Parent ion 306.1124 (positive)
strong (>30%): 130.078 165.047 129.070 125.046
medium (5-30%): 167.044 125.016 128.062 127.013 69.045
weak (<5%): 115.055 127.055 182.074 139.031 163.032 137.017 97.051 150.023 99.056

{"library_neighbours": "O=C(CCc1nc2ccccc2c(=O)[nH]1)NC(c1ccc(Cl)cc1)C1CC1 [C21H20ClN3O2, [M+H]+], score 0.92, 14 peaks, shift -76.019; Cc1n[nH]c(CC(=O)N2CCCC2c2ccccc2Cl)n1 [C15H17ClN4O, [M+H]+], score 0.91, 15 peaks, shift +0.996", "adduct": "[M+H]+", "candidate_formulas": "C17H17F2NS (+0.5 ppm), C14H16ClN5O (+2.6 ppm), C10H20N5O2PS (-7.9 ppm); 47 CHNOPSFCl formulas within 10 ppm", "formula": "C14H16ClN5O", "groups": "amide, benzene ring, pyrrolidine, aryl chloride", "smiles": "O=C(CCc1nn[nH]n1)N1CCCC1c1ccc(Cl)cc1", "instrument": "Bruker timsTOF Pro 2", "collision_energy": "40 eV", "ccs": "171.0"}
